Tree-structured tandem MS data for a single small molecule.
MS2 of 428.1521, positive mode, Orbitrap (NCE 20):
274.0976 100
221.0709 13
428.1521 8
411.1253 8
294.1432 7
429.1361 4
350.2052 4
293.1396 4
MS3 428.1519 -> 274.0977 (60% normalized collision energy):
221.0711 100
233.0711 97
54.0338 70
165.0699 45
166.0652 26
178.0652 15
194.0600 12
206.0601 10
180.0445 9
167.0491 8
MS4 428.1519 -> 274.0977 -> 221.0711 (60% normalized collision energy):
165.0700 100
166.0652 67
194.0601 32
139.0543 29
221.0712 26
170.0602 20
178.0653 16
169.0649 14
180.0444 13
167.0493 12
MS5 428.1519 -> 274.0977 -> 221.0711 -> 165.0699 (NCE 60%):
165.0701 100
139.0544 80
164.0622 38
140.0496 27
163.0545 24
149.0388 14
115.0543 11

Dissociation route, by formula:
C24H19FN5O2+ -(C7H7FN2O)-> C17H12N3O+ -(C3H3N)-> C14H9N2O+ -(CN2O)-> C13H9+
Which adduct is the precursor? [M+H]+. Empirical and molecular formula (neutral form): C24H18FN5O2. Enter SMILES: N#CCCn1cc(C(=O)Nc2ccc(F)c(C(N)=O)c2)c(-c2cccc3ccccc23)n1.
